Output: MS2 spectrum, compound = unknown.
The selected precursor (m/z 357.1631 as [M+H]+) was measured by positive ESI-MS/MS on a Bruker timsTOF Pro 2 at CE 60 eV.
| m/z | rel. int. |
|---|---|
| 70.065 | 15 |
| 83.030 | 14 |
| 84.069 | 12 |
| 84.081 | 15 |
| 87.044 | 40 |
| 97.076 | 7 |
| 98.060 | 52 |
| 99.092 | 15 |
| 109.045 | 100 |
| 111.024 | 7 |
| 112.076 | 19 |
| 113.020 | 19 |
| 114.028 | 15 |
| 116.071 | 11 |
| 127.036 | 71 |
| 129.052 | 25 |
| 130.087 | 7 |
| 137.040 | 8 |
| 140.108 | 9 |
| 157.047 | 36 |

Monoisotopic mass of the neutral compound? 356.1548. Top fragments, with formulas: 157.047 C8H7F2O+; 129.052 C7H7F2+; 127.036 C7H5F2+; 98.060 C5H8NO+; 87.044 C4H7O2+. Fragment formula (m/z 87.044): C4H7O2+. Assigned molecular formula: C17H22F2N2O4. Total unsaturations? 7. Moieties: carboxylic acid, amide, tertiary amine, benzene ring, piperazine, aryl fluoride. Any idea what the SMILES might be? CC(Oc1cccc(F)c1F)C(=O)N1CCN(CCCC(=O)O)CC1.
